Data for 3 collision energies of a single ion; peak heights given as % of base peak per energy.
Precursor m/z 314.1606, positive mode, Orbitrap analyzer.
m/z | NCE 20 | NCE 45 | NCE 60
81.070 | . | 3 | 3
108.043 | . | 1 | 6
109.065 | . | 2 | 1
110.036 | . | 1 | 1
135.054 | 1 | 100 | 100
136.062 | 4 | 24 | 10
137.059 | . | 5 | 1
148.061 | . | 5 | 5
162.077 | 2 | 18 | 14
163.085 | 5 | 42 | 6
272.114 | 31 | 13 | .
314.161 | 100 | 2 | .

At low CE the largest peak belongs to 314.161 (C16H20N5O2+); by high CE, 135.054 (C5H5N5+) is largest.
adduct: [M+H]+
formula: C16H19N5O2
smiles: CC(C)Oc1ccc(OCCn2cnc3c(N)ncnc32)cc1
